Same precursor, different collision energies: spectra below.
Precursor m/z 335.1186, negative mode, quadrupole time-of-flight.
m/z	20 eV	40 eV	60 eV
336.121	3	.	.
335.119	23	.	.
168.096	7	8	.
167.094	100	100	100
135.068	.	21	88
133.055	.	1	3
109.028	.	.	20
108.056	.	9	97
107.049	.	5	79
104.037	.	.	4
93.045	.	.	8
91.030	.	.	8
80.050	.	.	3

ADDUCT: [M-H]-
FRAGMENTS: 167.094 C7H11N4O-, 135.068 C6H7N4-, 108.056 C5H6N3-
FORMULA: C15H20N4O3S
SMILES: c1(CS(=O)(=O)N2CC(OC)C(c3c[nH]nn3)C2)ccc(C)cc1
